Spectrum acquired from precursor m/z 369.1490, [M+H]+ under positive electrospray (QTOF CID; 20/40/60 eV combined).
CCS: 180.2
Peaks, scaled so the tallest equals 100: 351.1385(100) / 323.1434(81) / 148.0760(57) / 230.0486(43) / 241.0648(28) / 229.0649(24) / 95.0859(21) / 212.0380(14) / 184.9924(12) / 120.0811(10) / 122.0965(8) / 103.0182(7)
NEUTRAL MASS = 368.1406
NEUTRAL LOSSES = H2O (water) to 351.1385; CH2O2 (formic acid (or H2O + CO)) to 323.1434
FORMULA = C17H24N2O5S
RDBE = 7
GROUPS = carboxylic acid; amide; sulfonamide; benzene ring
SMILES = CN(C)C(=O)c1cccc(S(=O)(=O)NCC2CCC(C(=O)O)CC2)c1
